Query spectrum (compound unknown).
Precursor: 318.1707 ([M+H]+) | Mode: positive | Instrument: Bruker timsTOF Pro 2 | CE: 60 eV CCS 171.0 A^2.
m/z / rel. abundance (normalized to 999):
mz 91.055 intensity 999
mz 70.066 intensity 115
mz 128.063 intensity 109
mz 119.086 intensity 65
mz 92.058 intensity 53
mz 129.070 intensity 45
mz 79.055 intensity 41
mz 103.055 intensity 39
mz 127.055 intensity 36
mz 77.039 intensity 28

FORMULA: C18H23NO4
GROUPS: ester; amide; alcohol; methoxy; benzene ring; pyrrolidine
SMILES: COC(=O)CC1CCCN1C(=O)C1(c2ccccc2)CC(O)C1
